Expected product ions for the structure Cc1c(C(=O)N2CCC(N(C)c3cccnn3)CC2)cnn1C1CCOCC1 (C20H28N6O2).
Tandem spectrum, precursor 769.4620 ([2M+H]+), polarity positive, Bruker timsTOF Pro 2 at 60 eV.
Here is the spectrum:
110.071[6%] (C5H8N3+) / 193.098[100%] (C10H13N2O2+) / 219.123[8%] (C11H15N4O+)
CCS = 277.9
